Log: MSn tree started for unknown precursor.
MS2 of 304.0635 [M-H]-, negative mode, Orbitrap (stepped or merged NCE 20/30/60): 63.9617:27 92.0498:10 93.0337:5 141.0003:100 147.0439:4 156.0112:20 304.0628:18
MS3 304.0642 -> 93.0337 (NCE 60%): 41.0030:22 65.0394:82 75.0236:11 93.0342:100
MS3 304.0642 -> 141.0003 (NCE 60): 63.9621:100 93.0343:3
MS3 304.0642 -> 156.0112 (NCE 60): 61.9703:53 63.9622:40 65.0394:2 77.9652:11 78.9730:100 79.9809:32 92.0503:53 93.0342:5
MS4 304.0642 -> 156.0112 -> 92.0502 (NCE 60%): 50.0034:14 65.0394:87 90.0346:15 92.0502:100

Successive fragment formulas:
C15H14NO4S- -(C9H8O2)-> C6H6NO2S-
{"formula": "C15H15NO4S", "smiles": "O=C(O)C(Cc1ccccc1)NS(=O)(=O)c1ccccc1"}
